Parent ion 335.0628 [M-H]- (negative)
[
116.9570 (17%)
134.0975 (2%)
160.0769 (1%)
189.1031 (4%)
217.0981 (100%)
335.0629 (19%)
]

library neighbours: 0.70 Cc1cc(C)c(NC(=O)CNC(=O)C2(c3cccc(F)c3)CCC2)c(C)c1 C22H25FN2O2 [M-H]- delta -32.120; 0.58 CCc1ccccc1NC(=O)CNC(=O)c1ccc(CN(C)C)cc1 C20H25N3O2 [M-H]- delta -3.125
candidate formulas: C16H17ClN2O2S (+0.4 ppm), C15H19Cl2FO3 (+1.6 ppm), C17H12N4O2S (+5.9 ppm), C22H12N2S (-6.1 ppm), C14H16ClF3N2S (+7.7 ppm); 110 CHNOPSFCl formulas within 10 ppm
formula: C16H17ClN2O2S
fragments: 217.0981 C12H13N2O2-, 189.1031 C11H13N2O-, 116.9570 C4H2ClS-
smiles: Cc1cc(C)c(NC(=O)CNC(=O)c2cc(Cl)cs2)c(C)c1
name: 2-[(4-chlorothiophen-2-yl)formamido]-N-(2,4,6-trimethylphenyl)acetamide
instrument: Bruker timsTOF Pro 2
collision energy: stepped 20/40/60 eV
ccs: 182.1
